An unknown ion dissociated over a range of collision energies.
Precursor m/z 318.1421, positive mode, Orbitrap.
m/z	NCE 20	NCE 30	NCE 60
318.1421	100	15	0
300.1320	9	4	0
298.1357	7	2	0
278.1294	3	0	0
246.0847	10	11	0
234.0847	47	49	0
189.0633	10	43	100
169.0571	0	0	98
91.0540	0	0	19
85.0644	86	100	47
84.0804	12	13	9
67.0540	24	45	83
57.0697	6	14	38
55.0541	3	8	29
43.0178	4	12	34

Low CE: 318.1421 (C14H19F3N3O2+) most intense. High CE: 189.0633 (C8H8F3N2+) most intense.
1. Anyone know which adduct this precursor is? [M+H]+
2. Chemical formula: C14H18F3N3O2
3. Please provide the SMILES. O=C(Cn1nc(C(F)(F)F)cc1C1CC1)NCC1CCCO1
4. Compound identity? 2-[5-cyclopropyl-3-(trifluoromethyl)-1H-pyrazol-1-yl]-N-(tetrahydro-2-furanylmethyl)acetamide
